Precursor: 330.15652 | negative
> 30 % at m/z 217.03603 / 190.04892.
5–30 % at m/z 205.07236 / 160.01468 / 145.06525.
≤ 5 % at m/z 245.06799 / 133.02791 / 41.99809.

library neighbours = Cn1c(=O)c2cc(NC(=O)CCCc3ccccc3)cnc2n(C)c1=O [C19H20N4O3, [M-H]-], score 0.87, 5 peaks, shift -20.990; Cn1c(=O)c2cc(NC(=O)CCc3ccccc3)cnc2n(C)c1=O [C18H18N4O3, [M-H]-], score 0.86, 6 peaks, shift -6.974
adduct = [M-H]-
neutral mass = 331.1644
formula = C16H21N5O3
fragments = 217.03603 C9H5N4O3-, 205.07236 C9H9N4O2-, 190.04892 C8H6N4O2-
smiles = N1CCC(CCC(=O)Nc2cnc3c(c2)c(=O)n(C)c(=O)n3C)C1
name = N-{1,3-dimethyl-2,4-dioxo-1H,2H,3H,4H-pyrido[2,3-d]pyrimidin-6-yl}-3-(pyrrolidin-3-yl)propanamide
instrument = Orbitrap ID-X
collision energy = NCE 60
